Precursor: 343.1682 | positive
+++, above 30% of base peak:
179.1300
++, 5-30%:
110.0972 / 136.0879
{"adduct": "[M+H]+", "neutral_mass": "342.1604", "formula": "C17H19FN6O", "fragments": "110.0972 C7H12N+", "smiles": "Fc1ccccc1-c1noc(CN2CCCC(Cn3cncn3)C2)n1", "instrument": "Bruker timsTOF Pro 2", "collision_energy": "40 eV", "ccs": "177.7"}
